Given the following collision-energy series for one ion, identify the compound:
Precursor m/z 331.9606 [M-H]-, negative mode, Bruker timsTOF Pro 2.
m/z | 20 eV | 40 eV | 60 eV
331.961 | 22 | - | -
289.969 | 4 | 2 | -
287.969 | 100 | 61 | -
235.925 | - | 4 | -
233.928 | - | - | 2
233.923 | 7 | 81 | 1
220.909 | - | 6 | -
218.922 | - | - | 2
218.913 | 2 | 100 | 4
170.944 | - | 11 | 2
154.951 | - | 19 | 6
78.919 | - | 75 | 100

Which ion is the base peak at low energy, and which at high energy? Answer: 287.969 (C10H11BrNO2S-) and 78.919 (Br-), respectively.
- Formula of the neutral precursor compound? C11H12BrNO4S
- Annotated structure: O=C(O)C1CCN(S(=O)(=O)c2ccc(Br)cc2)C1
